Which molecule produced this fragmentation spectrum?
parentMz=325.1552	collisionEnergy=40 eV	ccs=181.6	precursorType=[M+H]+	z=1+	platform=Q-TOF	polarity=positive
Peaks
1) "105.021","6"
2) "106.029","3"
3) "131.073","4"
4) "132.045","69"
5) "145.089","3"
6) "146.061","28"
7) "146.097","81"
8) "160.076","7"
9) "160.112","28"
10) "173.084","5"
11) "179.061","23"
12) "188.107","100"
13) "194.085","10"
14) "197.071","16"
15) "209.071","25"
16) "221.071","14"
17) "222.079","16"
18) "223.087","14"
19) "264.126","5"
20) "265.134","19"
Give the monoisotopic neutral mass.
324.1474
Precursor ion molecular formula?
C19H21N2O3+
List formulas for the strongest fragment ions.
188.107 C12H14NO+; 146.097 C10H12N+; 132.045 C8H6NO+
Identify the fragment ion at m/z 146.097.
C10H12N+
What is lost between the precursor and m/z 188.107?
C7H7NO2
What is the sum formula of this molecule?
C19H20N2O3
rdbe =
11
Which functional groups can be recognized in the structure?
ester; amide; methoxy; benzene ring; pyridine
Report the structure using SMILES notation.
COC(=O)c1ccc(C(=O)N2CC(C(C)C)c3ccccc32)cn1
